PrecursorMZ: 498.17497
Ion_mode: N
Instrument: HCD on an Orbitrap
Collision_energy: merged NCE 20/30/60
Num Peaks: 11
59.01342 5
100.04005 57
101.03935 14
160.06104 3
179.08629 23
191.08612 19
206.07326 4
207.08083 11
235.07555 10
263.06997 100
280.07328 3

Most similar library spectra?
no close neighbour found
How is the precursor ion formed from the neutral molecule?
[M-H]-
Monoisotopic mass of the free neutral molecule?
499.1842
Which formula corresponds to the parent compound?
C26H29NO9
Which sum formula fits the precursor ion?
C26H28NO9-
What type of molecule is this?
Carbohydrates and carbohydrate conjugates
Does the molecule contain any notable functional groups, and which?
lactone, amide, alcohol, methoxy, glycoside, benzene ring
SMILES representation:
COCC1OC(OC2OC(=O)C(C(O)c3ccccc3)=C2c2ccccc2)C(NC(C)=O)C(O)C1O
